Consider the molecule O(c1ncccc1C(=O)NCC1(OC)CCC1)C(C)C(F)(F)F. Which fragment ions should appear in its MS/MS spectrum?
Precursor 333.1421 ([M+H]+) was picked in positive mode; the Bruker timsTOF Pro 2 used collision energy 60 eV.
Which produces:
mz_values <- c(218.0430, 198.0370, 124.0199, 122.0240, 112.0399, 96.0249, 94.0294, 78.0344)
intensity_values <- c(6, 3, 2, 100, 3, 6, 95, 4)
ann <- c("C9H7F3NO2+", NA, NA, "C6H4NO2+", NA, NA, NA, "C5H4N+")
